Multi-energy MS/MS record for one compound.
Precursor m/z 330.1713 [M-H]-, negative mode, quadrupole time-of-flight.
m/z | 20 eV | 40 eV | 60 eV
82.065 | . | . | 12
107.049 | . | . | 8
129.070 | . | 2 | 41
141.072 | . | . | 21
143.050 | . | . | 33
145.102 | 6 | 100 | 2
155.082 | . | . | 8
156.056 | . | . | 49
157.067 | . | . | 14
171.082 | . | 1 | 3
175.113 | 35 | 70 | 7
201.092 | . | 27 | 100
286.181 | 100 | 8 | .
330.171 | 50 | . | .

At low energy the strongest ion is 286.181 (C18H24NO2-), but at high energy 201.092 (C13H13O2-) outgrows it.
- Label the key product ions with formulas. 286.181 C18H24NO2-; 201.092 C13H13O2-; 175.113 C12H15O-; 157.067 C11H9O-; 145.102 C11H13-; 143.050 C10H7O-; 141.072 C11H9-; 129.070 C10H9-
- What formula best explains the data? C19H25NO4
- Structure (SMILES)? Cc1ccccc1C1(C(=O)N2CCCC2CC(=O)O)CCOCC1
